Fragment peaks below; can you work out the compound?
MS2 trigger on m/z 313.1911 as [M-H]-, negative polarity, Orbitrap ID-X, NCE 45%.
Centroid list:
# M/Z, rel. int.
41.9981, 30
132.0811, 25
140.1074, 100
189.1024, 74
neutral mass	314.1994
precursor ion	C19H25N2O2-
fragments	189.1024 C11H13N2O-, 140.1074 C8H14NO-, 132.0811 C9H10N-, 41.9981 CNO-
diagnostic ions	41.9981 = cyanate
formula	C19H26N2O2
rdbe	8
groups	amide, lactam, benzene ring
smiles	C1CCCCC1CC(=O)NCC1CC(=O)N(c2ccccc2)C1
